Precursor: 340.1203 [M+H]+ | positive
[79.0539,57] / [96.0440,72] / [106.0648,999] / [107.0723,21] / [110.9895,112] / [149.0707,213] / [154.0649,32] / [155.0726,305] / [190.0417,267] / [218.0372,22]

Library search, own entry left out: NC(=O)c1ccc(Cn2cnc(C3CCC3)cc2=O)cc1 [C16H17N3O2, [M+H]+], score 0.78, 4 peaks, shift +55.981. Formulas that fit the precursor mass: C14H18ClF4N3 (+1.4 ppm), C9H18FN7O4S (+1.5 ppm), C19H18ClN3O (-2.4 ppm), C12H14F5N5O (+3.5 ppm); 33 CHNOPSFCl formulas within 5 ppm. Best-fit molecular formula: C19H18ClN3O. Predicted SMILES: CC(NC(=O)Cc1cccn1-c1cccc(Cl)c1)c1cccnc1. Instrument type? Orbitrap ID-X. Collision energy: NCE 60.
